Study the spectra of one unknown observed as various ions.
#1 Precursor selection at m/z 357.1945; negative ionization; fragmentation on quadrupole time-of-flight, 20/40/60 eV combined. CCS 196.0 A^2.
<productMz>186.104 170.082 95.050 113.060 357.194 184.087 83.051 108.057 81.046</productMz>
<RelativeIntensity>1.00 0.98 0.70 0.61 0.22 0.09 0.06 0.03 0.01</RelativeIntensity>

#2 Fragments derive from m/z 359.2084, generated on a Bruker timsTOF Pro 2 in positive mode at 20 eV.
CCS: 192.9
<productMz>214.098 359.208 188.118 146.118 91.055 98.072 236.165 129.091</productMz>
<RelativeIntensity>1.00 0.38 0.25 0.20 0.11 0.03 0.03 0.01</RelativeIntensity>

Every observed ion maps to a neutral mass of 358.2018 from 357.1945 as [M-H]-; 358.2011 from 359.2084 as [M+H]+.
formula	C19H26N4O3
fragments	from the [M+H]+ precursor, 214.098 C12H12N3O+, 188.118 C11H14N3+, 146.118 C7H16NO2+, 91.055 C7H7+
smiles	Cc1cc(NC(=O)NCC2(CO)CCOCC2)n(Cc2ccccc2)n1
